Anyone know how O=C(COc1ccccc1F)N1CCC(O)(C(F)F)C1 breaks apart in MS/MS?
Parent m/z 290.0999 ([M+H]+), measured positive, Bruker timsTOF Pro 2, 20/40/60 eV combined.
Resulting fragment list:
Masse 77.0383 Int. 3 C6H5+
Masse 85.0520 Int. 11 C4H7NO+
Masse 86.0598 Int. 23 C4H8NO+
Masse 95.0293 Int. 6 C6H4F+
Masse 97.0450 Int. 6 C6H6F+
Masse 100.0559 Int. 3 C5H7FN+
Masse 117.0586 Int. 3 C5H8FNO+
Masse 119.0542 Int. 2 C5H7F2N+
Masse 120.0620 Int. 8 C5H8F2N+
Masse 125.0400 Int. 12 C7H6FO+
Masse 128.0710 Int. 29 C6H10NO2+
Masse 132.0622 Int. 3 C6H8F2N+
Masse 136.0575 Int. 3 C5H8F2NO+
Masse 138.0727 Int. 12 C5H10F2NO+
Masse 150.0728 Int. 25 C6H10F2NO+
Masse 162.0729 Int. 13 C7H10F2NO+
Masse 164.0525 Int. 9 C6H8F2NO2+
Masse 178.0677 Int. 8 C7H10F2NO2+
Masse 179.0758 Int. 35 C7H11F2NO2+
Masse 290.1005 Int. 100 C13H15F3NO3+
CCS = 160.5
